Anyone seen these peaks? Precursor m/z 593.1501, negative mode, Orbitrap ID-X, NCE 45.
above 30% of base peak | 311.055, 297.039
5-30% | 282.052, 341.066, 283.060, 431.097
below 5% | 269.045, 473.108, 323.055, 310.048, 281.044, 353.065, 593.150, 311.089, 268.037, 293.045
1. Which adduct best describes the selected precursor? [M-H]-
2. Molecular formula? C27H30O15
3. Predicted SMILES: O=c1cc(-c2ccc(O)cc2)oc2cc(OC3OC(CO)C(O)C(O)C3O)c(C3OC(CO)C(O)C(O)C3O)c(O)c12
4. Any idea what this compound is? Saponarin
5. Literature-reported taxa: Plagiomnium cuspidatum, Hordeum vulgare, Bryonia dioica and 1 more
